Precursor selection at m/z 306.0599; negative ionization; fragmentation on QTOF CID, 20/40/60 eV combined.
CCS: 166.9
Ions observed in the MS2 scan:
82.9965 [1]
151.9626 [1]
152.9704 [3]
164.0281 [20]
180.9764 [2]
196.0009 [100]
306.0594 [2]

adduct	[M-H]-
candidate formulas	C11H13N7S2 (-0.7 ppm), C9H20Cl2FN3OS (-5.3 ppm), C14H13NO7 (-6.6 ppm), C15H15Cl2N3 (+9.4 ppm), C8H19Cl2N3O5 (-9.8 ppm); 60 CHNOPSFCl formulas within 10 ppm
formula	C11H13N7S2
smiles	Cn1c(SCCCc2nnn[nH]2)nnc1-c1cccs1
